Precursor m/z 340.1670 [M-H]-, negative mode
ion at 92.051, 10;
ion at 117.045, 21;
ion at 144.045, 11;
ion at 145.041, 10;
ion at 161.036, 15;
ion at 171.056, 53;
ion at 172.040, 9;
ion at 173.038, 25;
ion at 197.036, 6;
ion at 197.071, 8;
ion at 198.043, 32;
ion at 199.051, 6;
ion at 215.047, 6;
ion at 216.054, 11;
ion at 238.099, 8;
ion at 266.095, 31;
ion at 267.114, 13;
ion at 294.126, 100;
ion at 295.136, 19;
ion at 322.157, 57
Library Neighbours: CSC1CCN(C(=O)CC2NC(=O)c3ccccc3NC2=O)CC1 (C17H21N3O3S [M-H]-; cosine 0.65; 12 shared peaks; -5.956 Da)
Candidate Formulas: C19H23N3O3 (+1.0 ppm), C9H24FN9O2S (-4.4 ppm), C15H29ClFNO4 (-7.7 ppm), C14H29F2N3S2 (-8.3 ppm); 42 CHNOPSFCl formulas within 10 ppm
Formula: C19H23N3O3
Name: N,N-dicyclobutyl-2-[(3S)-2,5-dioxo-2,3,4,5-tetrahydro-1H-1,4-benzodiazepin-3-yl]acetamide
Smiles: O=C1NC(CC(=O)N(C2CCC2)C2CCC2)C(=O)Nc2ccccc21
Instrument: Bruker timsTOF Pro 2
Collision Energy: 40 eV
Ccs: 183.4
